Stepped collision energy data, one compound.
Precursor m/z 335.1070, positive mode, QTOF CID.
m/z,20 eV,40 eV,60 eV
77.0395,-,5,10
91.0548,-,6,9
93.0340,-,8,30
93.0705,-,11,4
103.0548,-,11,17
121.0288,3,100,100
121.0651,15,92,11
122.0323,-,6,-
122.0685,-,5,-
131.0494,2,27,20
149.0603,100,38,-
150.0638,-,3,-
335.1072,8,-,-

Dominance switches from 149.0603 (C9H9O2+) to 121.0288 (C7H5O2+) across the collision energy range.
1. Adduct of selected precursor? [M+H]+
2. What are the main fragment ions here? 149.0603 C9H9O2+; 131.0494 C9H7O+; 121.0651 C8H9O+; 121.0288 C7H5O2+; 103.0548 C8H7+; 93.0705 C7H9+; 93.0340 C6H5O+
3. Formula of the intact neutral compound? C16H18N2O4S
4. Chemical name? ethyl 2-{[(2-ethoxyphenyl)formamido]methyl}-1,3-thiazole-4-carboxylate
5. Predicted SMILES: CCOC(=O)c1csc(CNC(=O)c2ccccc2OCC)n1
